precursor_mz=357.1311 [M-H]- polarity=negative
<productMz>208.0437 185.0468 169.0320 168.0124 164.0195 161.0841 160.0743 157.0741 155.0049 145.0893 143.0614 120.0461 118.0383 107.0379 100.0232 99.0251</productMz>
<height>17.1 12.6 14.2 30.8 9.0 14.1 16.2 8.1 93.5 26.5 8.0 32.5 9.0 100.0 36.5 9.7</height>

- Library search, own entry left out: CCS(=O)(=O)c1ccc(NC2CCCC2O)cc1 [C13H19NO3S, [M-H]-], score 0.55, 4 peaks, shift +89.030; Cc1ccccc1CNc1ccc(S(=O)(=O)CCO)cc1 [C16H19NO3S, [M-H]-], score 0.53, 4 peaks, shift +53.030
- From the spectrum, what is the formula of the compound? C16H26N2O3S2
- Which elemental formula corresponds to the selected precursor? C16H25N2O3S2-
- What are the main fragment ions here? 208.0437 C10H10NO2S-; 168.0124 C7H6NO2S-; 155.0049 C6H5NO2S-; 145.0893 C10H11N-; 100.0232 C4H6NS-
- What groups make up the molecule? sulfone; tertiary amine; aniline nitrogen; benzene ring
- Assigned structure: CCS(=O)(=O)c1ccc(NCC(C)(C)N2CCS(=O)CC2)cc1
- MS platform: Bruker timsTOF Pro 2
- Collision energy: 60 eV
- CCS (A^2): 200.7
